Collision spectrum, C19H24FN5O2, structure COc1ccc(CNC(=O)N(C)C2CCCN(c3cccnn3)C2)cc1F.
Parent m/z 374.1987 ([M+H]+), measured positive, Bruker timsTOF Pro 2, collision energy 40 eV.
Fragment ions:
mz,intensity,formula
108.056,7,C5H6N3+
134.072,5,
139.056,23,C8H8FO+
162.103,100,
193.145,10,C10H17N4+
